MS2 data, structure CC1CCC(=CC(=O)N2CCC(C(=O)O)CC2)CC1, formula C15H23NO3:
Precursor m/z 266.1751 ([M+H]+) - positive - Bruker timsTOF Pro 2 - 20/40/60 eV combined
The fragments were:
266.1759|62 (C15H24NO3+);
137.0965|100 (C9H13O+);
130.0867|16 (C6H12NO2+);
109.1016|17 (C8H13+);
95.0860|8 (C7H11+);
93.0702|17 (C7H9+);
81.0703|9 (C6H9+);
67.0546|15 (C5H7+)
CCS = 166.2
